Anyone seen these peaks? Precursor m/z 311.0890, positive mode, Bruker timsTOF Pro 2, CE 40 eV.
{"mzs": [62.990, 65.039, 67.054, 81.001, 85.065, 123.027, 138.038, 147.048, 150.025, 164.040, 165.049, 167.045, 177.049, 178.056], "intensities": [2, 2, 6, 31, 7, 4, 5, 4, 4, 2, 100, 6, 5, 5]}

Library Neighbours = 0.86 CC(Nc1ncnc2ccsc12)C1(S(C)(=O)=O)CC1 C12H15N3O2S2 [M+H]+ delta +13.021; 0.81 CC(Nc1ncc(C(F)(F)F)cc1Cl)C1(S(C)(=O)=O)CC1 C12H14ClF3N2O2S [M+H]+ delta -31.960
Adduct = [M+H]+
Neutral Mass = 310.0810
Candidate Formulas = C14H18N2O2S2 (+2.4 ppm), C10H15F5O5 (-7.2 ppm), C14H12F6O (+8.0 ppm); 64 CHNOPSFCl formulas within 10 ppm
Formula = C14H18N2O2S2
Fragments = 178.056 C9H10N2S+, 177.049 C9H9N2S+, 165.049 C8H9N2S+, 150.025 C7H6N2S+, 147.048 C6H11O2S+, 81.001 CH5O2S+, 67.054 C5H7+
Smiles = Cc1ccc2sc(NC(C)C3(S(C)(=O)=O)CC3)nc2c1
